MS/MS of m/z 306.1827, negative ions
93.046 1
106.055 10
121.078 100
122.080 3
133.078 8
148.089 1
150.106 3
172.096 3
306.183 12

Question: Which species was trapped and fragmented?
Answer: [M-H]-
Question: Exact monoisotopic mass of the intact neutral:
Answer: 307.1896
Question: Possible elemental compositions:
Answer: C16H25N3O3 (+1.3 ppm), C13H26FN3O4 (-2.5 ppm), C12H21N9O (+10.0 ppm); 15 CHNOPSFCl formulas within 10 ppm
Question: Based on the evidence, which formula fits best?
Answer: C16H25N3O3
Question: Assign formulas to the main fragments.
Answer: 133.078 C8H9N2-, 121.078 C7H9N2-, 106.055 C6H6N2-
Question: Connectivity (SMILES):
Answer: COCC1(C(=O)N2CCC(c3ncc[nH]3)CC2)CCOCC1
Question: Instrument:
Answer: Bruker timsTOF Pro 2
Question: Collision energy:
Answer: 40 eV
Question: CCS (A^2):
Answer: 177.2
